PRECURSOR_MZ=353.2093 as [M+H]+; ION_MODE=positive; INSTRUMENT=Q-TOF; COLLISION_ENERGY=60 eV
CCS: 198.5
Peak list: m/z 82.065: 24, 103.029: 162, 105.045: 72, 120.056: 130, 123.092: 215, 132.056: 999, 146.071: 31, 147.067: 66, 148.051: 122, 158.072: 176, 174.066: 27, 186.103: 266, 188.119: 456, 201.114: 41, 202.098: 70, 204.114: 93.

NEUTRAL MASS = 352.2012
PRECURSOR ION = C19H25N6O+
FORMULA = C19H24N6O
SMILES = n1cc(-c2noc(C(C)c3c(C)n[nH]c3C)n2)ccc1N1CCCCC1
NAME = 5-{5-[1-(3,5-dimethyl-1H-pyrazol-4-yl)ethyl]-1,2,4-oxadiazol-3-yl}-2-(piperidin-1-yl)pyridine
